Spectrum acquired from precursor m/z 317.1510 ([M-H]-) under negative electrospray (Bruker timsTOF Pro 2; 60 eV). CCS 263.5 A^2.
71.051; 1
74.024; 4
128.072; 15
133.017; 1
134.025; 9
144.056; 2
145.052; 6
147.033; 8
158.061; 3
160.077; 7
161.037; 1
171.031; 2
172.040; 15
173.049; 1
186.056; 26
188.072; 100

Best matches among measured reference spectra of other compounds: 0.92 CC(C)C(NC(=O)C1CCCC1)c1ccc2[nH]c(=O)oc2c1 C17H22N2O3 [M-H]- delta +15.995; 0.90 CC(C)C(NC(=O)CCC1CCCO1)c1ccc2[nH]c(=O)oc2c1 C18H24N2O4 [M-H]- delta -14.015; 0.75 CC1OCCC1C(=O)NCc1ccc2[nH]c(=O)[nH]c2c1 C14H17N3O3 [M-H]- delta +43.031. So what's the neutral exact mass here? 318.1580. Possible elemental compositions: C17H22N2O4 (+1.0 ppm), C18H18N6 (-3.2 ppm), C10H19FN8O3 (+5.9 ppm), C15H21F3N2O2 (+8.7 ppm); 33 CHNOPSFCl formulas within 10 ppm. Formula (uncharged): C17H22N2O4. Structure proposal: CC(C)C(NC(=O)COCC1CC1)c1ccc2[nH]c(=O)oc2c1. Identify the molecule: 2-(cyclopropylmethoxy)-N-[2-methyl-1-(2-oxo-2,3-dihydro-1,3-benzoxazol-6-yl)propyl]acetamide.
